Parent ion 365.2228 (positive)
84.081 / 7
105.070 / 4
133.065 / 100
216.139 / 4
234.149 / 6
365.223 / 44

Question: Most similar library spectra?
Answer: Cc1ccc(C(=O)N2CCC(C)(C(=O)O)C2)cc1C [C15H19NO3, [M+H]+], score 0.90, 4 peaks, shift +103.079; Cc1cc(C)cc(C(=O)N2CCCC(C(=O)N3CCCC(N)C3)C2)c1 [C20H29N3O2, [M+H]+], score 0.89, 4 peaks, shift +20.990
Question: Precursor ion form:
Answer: [M+H]+
Question: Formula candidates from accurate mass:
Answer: C23H28N2O2 (+1.2 ppm), C16H33N2O5P (+7.7 ppm), C20H29F5 (-9.4 ppm); 35 CHNOPSFCl formulas within 10 ppm
Question: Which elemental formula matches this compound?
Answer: C23H28N2O2
Question: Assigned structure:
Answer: Cc1cccc(C(=O)NC2(C)CCN(C(=O)c3cccc(C)c3C)C2)c1C
Question: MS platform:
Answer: Bruker timsTOF Pro 2
Question: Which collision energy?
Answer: 20 eV
Question: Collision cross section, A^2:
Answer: 194.6
